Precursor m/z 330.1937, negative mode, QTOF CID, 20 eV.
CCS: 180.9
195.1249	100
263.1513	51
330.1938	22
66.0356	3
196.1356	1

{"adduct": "[M-H]-", "formula": "C17H25N5O2", "fragments": "263.1513 C13H19N4O2-, 195.1249 C9H15N4O-", "smiles": "CCCc1n[nH]c(C2CN(C(=O)CC(C)n3cccc3)CCO2)n1"}
